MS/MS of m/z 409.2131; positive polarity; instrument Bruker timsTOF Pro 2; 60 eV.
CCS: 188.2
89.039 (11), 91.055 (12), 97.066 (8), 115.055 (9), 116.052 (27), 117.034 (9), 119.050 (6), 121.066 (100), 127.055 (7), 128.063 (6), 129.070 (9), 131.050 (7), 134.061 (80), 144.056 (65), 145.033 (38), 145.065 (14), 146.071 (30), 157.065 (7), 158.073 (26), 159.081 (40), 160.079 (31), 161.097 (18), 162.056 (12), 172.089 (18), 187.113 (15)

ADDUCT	[M+H]+
FORMULA	C24H28N2O4
FRAGMENTS	187.113 C13H15O+; 172.089 C12H12O+; 161.097 C11H13O+; 159.081 C11H11O+; 158.073 C11H10O+; 144.056 C10H8O+; 134.061 C8H8NO+; 121.066 C8H9O+
SMILES	CN1CC(C(=O)NCC2(c3ccc(OC)cc3)CCOCC2)c2ccccc2C1=O
